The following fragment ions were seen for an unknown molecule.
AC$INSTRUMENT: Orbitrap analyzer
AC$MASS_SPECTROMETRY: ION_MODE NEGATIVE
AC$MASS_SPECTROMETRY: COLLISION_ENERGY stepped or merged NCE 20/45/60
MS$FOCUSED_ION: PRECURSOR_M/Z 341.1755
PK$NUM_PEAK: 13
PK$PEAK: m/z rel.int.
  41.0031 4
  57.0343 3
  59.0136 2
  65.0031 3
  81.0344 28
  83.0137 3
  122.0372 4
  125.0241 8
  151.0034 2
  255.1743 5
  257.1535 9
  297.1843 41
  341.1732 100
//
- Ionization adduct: [M-H]-
- Suggest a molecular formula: C21H26O4
- What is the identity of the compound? 9-phenyl-1-(2,4,6-trihydroxyphenyl)nonan-1-one
- Enter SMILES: O=C(CCCCCCCCc1ccccc1)c1c(O)cc(O)cc1O
- List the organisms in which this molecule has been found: Knema austrosiamensis, Horsfieldia glabra
